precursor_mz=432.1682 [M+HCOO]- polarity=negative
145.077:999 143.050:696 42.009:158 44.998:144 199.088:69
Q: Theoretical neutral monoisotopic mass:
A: 387.1695
Q: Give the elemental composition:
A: C22H21N5O2
Q: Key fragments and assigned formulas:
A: 143.050 C10H7O-
Q: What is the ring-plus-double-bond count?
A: 15
Q: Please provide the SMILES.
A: Cc1ccc(-n2nnnc2CNC(=O)COc2ccc3ccccc3c2)cc1C
Q: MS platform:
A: Orbitrap ID-X
Q: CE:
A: NCE 60%
